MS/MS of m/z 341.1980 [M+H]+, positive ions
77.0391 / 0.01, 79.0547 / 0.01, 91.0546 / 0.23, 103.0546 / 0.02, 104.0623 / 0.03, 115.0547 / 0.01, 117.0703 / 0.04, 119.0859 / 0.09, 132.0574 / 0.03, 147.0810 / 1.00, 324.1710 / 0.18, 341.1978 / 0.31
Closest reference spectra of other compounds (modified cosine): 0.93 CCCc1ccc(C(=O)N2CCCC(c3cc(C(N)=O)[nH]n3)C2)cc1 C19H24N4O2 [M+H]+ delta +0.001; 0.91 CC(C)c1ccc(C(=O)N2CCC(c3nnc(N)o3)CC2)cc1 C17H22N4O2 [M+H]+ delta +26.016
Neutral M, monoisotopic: 340.1899
Top-ranked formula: C19H24N4O2
Any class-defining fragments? 91.0546 = benzyl/tropylium
Connectivity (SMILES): CC(C)c1ccc(C(=O)N2CCCC(c3cc(C(N)=O)[nH]n3)C2)cc1
Compound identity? 3-{1-[4-(propan-2-yl)benzoyl]piperidin-3-yl}-1H-pyrazole-5-carboxamide
MS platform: Bruker timsTOF Pro 2
CE: 20/40/60 eV combined
CCS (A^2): 189.4
